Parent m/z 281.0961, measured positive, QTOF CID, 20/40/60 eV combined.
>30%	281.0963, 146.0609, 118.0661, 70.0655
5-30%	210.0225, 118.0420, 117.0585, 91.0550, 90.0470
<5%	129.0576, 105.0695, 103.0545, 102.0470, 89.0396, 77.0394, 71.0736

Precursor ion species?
[M+H]+
Which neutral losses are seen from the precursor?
C4H9N (pyrrolidine) to 210.0225
Best-fit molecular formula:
C13H16N2O3S
Sum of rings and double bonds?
7
What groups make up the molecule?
lactam, sulfonamide, benzene ring, pyrrolidine
Molecular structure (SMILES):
O=C1NCCc2ccc(S(=O)(=O)N3CCCC3)cc21
What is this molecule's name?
7-(pyrrolidine-1-sulfonyl)-1,2,3,4-tetrahydroisoquinolin-1-one
